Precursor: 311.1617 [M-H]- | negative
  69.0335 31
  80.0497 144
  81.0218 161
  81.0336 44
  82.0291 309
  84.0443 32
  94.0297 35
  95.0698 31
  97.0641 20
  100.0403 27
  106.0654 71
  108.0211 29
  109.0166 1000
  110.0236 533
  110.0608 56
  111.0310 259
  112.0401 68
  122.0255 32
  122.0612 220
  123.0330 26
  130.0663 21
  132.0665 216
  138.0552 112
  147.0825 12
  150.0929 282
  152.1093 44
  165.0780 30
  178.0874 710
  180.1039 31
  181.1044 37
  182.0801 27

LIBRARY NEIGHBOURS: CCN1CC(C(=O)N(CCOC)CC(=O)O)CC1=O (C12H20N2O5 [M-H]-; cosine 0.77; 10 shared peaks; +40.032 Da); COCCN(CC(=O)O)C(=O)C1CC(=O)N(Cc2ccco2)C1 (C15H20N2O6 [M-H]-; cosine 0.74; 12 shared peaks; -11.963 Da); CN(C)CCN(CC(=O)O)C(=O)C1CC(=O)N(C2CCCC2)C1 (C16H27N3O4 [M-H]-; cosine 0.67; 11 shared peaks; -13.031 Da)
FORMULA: C15H24N2O5
GROUPS: carboxylic acid; amide; lactam; methoxy
SMILES: COCCN(CC(=O)O)C(=O)C1CC(=O)N(C2CCCC2)C1
INSTRUMENT: Bruker timsTOF Pro 2
COLLISION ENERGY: 60 eV
CCS: 179.5
